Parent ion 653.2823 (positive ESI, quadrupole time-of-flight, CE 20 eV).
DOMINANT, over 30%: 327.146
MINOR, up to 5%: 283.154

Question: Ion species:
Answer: [2M+H]+
Question: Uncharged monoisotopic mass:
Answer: 326.1379
Question: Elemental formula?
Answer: C17H18N4O3
Question: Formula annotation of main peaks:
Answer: 327.146 C17H19N4O3+
Question: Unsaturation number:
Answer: 11
